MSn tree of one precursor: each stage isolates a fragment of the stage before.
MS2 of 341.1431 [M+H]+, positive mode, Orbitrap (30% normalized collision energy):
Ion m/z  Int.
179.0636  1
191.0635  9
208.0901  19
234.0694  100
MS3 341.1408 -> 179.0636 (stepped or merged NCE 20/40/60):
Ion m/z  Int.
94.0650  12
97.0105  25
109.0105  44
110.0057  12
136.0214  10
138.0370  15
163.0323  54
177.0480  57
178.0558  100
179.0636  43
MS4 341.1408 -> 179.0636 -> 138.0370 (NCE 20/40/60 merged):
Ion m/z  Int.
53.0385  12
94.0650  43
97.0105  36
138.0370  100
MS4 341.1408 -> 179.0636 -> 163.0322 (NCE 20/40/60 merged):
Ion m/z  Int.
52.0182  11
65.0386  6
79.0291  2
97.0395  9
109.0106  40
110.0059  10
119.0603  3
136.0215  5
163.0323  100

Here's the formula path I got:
C18H21N4OS+ -(C9H10N2O)-> C9H11N2S+ -(C2H3N)-> C7H8NS+
C18H21N4OS+ -(C9H10N2O)-> C9H11N2S+ -(CH4)-> C8H7N2S+
{"formula": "C18H20N4OS", "smiles": "c1ccc(C)c(NC(=O)NCCc2nc(-c3cccs3)cn2C)c1"}
